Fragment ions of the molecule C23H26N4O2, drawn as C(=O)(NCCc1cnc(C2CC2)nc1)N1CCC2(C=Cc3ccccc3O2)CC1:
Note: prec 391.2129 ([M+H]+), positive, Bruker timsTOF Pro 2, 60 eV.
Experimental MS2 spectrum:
productMz = np.array([134.0843, 190.0980, 147.0921, 107.0496, 145.0649, 158.0724, 144.0574, 157.0654])
height = np.array([100, 84, 49, 21, 10, 8, 8, 7])
label = ["C8H10N2+", "C10H12N3O+", "C9H11N2+", "C7H7O+", "C10H9O+", "C9H8N3+", "C8H6N3+", "C11H9O+"]
